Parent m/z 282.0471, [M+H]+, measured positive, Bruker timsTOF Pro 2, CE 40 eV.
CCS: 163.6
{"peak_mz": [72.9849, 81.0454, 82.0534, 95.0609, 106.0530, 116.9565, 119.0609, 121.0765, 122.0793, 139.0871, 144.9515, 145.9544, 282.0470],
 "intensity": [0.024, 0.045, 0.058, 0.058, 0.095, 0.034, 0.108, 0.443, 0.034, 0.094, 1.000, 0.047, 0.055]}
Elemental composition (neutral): C12H12ClN3OS. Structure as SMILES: O=C(NC1CCc2nccn2C1)c1ccc(Cl)s1. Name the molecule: 5-chloro-N-{5H,6H,7H,8H-imidazo[1,2-a]pyridin-6-yl}thiophene-2-carboxamide.
